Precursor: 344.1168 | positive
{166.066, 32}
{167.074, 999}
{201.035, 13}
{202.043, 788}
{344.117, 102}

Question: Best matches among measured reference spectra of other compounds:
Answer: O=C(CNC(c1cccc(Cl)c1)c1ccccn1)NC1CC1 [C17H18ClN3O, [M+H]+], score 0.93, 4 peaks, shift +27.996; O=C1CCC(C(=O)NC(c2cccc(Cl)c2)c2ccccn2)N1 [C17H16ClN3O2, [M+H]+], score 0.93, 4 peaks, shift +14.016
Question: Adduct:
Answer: [M+H]+
Question: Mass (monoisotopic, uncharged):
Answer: 343.1088
Question: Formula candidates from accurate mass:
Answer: C13H21ClF3N3S (-0.5 ppm), C18H18ClN3O2 (+2.2 ppm), C15H22Cl2F3N (+4.0 ppm), C9H22N5O5PS (+4.7 ppm), C8H22ClN9S2 (-9.6 ppm); 68 CHNOPSFCl formulas within 10 ppm
Question: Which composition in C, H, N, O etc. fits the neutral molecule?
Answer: C18H18ClN3O2
Question: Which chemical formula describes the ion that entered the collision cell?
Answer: C18H19ClN3O2+
Question: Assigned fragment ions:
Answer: 202.043 C12H9ClN+, 167.074 C12H9N+, 166.066 C12H8N+
Question: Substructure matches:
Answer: imide; secondary amine; benzene ring; pyridine; aryl chloride
Question: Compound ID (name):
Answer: 1-(2-{[(3-chlorophenyl)(pyridin-2-yl)methyl]amino}ethyl)pyrrolidine-2,5-dione
Question: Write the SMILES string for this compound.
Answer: O=C1CCC(=O)N1CCNC(c1cccc(Cl)c1)c1ccccn1
Question: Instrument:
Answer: Bruker timsTOF Pro 2
Question: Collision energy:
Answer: 20/40/60 eV combined
Question: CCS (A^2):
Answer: 180.3
